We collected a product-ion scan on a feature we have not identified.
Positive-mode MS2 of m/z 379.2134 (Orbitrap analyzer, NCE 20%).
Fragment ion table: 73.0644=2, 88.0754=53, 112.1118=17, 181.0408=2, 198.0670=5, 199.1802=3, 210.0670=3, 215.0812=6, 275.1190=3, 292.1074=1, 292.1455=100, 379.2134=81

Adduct [M+H]+ -> M = 379.2134 - 1.0073 = 378.2061 Da
Taking C19H27FN4O3 from the 27 candidates at 5 ppm (-1.6 ppm error, RDBE 8).
Top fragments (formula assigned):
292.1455 C15H19FN3O2+, loss of morpholine (C4H9NO)
210.0670 C9H9FN3O2+, loss of C10H19NO
199.1802 C11H23N2O+, loss of C8H5FN2O2
198.0670 C8H9FN3O2+, loss of C11H19NO
112.1118 C7H14N+, loss of C12H14FN3O3
88.0754 C4H10NO+, loss of C15H18FN3O2
Verdict: NC(=O)c1ccc(F)c(NC(=O)NCC2(N3CCOCC3)CCCCC2)c1 (formula C19H27FN4O3).
